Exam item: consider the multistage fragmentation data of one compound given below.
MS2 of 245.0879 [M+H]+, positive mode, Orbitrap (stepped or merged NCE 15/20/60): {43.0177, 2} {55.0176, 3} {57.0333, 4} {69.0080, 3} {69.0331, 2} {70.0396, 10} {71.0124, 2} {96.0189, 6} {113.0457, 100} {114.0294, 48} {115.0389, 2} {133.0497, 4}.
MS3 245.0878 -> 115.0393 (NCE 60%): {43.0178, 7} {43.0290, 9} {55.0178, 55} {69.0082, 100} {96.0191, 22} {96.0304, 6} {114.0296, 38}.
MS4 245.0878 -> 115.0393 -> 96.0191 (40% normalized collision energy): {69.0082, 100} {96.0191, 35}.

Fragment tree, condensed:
C8H13N4O5+ -(C3H6N4O2)-> C5H7O3+
formula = C8H12N4O5
class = Triazole ribonucleosides and ribonucleotides
smiles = NC(=O)c1ncn(C2OC(CO)C(O)C2O)n1
name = ribavirin
main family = Trichocomaceae
